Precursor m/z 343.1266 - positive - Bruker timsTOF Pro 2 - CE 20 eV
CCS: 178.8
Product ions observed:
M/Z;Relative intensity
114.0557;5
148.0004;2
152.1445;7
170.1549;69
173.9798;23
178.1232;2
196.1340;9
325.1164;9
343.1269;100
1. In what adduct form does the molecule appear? [M+H]+
2. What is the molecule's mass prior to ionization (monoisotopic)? 342.1184
3. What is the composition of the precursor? C14H23N4O2S2+
4. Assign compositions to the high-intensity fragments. 325.1164 C14H21N4OS2+; 196.1340 C11H18NO2+; 173.9798 C4H4N3OS2+; 170.1549 C10H20NO+; 152.1445 C10H18N+
5. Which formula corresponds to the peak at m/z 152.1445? C10H18N+
6. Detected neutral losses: H2O (water) to 325.1164
7. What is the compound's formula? C14H22N4O2S2
8. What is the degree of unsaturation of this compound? 6
9. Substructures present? alcohol; urea; thioether; pyrrolidine
10. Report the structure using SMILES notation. CSc1nsc(NC(=O)N2CCCC2C2CCCCC2O)n1
11. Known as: 2-(2-hydroxycyclohexyl)-N-[3-(methylsulfanyl)-1,2,4-thiadiazol-5-yl]pyrrolidine-1-carboxamide
